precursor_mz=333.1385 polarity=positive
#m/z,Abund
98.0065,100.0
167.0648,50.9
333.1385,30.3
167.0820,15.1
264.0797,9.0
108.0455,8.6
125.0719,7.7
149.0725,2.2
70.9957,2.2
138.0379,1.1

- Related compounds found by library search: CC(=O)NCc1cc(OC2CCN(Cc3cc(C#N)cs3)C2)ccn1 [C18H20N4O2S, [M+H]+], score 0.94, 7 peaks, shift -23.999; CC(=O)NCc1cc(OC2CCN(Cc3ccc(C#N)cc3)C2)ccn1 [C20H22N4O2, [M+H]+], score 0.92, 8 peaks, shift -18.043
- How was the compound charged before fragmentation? [M+H]+
- Formula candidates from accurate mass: C11H23F2N2O5P (-0.1 ppm), C14H14F2N8 (+0.8 ppm), C16H20N4O2S (+1.6 ppm), C21H17FN2O (-3.8 ppm), C17H21N2O3P (+6.8 ppm); 64 CHNOPSFCl formulas within 10 ppm
- Identify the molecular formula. C16H20N4O2S
- Groups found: amide, tertiary amine, pyridine, pyrrolidine, thiazole
- Tentative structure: C(NC(C)=O)c1cc(OC2CCN(Cc3cncs3)C2)ccn1
- Instrument: Bruker timsTOF Pro 2
- Collision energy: stepped 20/40/60 eV
- Collision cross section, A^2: 173.6
